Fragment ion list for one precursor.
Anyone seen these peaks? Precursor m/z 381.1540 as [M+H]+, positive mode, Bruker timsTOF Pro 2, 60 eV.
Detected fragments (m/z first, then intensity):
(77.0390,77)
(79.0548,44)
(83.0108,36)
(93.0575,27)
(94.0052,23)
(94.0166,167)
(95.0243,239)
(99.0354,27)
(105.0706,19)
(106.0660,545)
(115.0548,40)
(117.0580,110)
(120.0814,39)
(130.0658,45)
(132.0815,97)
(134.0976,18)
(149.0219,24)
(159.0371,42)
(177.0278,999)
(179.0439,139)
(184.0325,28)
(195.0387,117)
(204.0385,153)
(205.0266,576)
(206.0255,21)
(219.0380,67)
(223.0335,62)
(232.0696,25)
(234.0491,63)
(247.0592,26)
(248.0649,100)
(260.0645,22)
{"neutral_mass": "380.1460", "precursor_ion": "C18H20F3N4O2+", "fragments": "248.0649 C9H9F3N3O2+; 219.0380 C8H6F3N2O2+; 204.0385 C7H5F3N3O+; 179.0439 C6H6F3N2O+; 177.0278 C6H4F3N2O+; 95.0243 C4H3N2O+; 94.0166 C4H2N2O+; 77.0390 C6H5+", "diagnostic_ions": "77.0390 = phenyl", "formula": "C18H19F3N4O2", "rdbe": "10", "groups": "amide; aniline nitrogen; benzene ring; trifluoromethyl", "smiles": "O=C(c1ccc(OCC(F)(F)F)nn1)N1CCCN(c2ccccc2)CC1", "name": "1-phenyl-4-[6-(2,2,2-trifluoroethoxy)pyridazine-3-carbonyl]-1,4-diazepane"}
